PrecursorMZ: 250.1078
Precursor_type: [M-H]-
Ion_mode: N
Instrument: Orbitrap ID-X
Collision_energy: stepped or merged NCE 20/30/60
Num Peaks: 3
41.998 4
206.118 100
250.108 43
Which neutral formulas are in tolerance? C7H18N5O3P (+1.4 ppm), C11H19F2NOS (-1.9 ppm), C13H17NO4 (-2.7 ppm); 5 CHNOPSFCl formulas within 5 ppm. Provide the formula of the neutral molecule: C13H17NO4. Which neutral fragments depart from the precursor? CO2 (carbon dioxide) to 206.118. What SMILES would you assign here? COCC(C)(C)NC(=O)c1ccc(C(=O)O)cc1.
